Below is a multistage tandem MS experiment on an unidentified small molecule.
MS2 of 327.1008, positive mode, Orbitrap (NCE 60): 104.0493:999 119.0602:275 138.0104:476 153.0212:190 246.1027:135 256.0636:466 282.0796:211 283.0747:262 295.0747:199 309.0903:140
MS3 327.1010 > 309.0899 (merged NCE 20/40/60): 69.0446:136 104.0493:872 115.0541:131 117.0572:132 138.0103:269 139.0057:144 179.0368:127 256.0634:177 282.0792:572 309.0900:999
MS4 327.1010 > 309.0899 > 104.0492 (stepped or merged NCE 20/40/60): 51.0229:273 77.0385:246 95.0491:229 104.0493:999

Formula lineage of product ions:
C17H16ClN4O+ -(H2O)-> C17H14ClN4+
What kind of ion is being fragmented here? [M+H]+. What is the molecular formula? C17H15ClN4O. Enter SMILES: OCCNc1nc(-c2ccccc2)nnc1-c1ccc(Cl)cc1.
